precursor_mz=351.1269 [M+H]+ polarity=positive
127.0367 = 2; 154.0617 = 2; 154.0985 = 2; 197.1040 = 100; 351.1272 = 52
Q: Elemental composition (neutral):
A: C16H16F2N4O3
Q: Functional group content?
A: amide; benzene ring; pyrrolidine; aryl fluoride
Q: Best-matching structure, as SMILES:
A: Nc1nnc(C23COCC2CN(C(=O)Cc2c(F)cccc2F)C3)o1
Q: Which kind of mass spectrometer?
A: Bruker timsTOF Pro 2
Q: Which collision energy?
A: 20 eV
Q: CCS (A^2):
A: 173.8
